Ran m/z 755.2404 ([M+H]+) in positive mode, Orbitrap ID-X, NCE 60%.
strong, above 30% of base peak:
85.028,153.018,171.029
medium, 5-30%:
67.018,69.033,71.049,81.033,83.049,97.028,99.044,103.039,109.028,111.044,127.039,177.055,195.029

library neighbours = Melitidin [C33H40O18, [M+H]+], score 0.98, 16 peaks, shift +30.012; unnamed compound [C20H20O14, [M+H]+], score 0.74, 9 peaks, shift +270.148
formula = C34H42O19
class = Flavonoid glycosides
smiles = COc1cc(C2CC(=O)c3c(O)cc(OC4OC(COC(=O)CC(C)(O)CC(=O)O)C(O)C(O)C4OC4OC(C)C(O)C(O)C4O)cc3O2)ccc1O
